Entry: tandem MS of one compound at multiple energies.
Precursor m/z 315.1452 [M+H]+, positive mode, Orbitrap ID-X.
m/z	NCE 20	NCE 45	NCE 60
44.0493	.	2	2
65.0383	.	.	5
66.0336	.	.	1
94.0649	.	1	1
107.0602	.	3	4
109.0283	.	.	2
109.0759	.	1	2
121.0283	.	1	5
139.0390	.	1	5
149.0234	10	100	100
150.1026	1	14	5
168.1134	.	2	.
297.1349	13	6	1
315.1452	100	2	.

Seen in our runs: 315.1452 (C16H19N4O3+) tops the low-energy scan, 149.0234 (C8H5O3+) tops the high-energy scan.
Neutral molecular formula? C16H18N4O3. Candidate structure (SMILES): Cc1cc(N(C)C)nc(CNC(=O)c2ccc3c(c2)OCO3)n1.
